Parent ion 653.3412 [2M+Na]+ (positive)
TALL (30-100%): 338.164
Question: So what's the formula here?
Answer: C18H22FN3O
Question: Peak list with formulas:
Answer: 338.164 C18H22FN3NaO+
Question: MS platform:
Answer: Bruker timsTOF Pro 2
Question: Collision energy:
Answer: 60 eV
Question: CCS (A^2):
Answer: 246.9
